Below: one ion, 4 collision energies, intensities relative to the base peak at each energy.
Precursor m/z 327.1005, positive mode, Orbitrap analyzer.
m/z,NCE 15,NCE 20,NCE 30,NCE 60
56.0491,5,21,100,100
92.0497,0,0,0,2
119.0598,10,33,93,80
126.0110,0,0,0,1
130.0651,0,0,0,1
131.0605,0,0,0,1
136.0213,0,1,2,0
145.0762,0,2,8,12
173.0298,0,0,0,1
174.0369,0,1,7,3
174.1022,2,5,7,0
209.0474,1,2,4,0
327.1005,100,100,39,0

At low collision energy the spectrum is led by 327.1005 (C17H16ClN4O+); at high energy, 56.0491 (C3H6N+) takes over.
The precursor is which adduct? [M+H]+
Molecular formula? C17H15ClN4O
Give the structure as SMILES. O=C(Nc1cccc(Cl)c1)N1CC(n2cnc3ccccc32)C1
